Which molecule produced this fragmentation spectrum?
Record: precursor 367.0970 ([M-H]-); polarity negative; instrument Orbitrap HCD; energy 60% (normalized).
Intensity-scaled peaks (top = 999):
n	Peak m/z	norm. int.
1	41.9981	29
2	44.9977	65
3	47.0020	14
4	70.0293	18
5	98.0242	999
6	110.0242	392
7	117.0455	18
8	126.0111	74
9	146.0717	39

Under [M-H]-, neutral M equals 367.0970 + 1.0073 = 368.1043 Da.
formula_candidates=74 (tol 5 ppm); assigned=C19H17ClN4O2; error=+0.7 ppm; rdbe=13
Major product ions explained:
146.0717 C8H8N3-, loss of C11H8ClNO2
126.0111 C6H5ClN-, loss of C13H11N3O2
110.0242 C5H4NO2-, loss of C14H12ClN3
98.0242 C4H4NO2-, loss of C15H12ClN3
Portions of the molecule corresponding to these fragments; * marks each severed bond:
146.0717 *NCc1nc2ccccc2[nH]1
126.0111 *N(*)c1ccc(Cl)cc1
110.0242 *C(=O)C1CC(=O)N(*)C1
Output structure O=C(NCc1nc2ccccc2[nH]1)C1CC(=O)N(c2ccc(Cl)cc2)C1, formula C19H17ClN4O2.
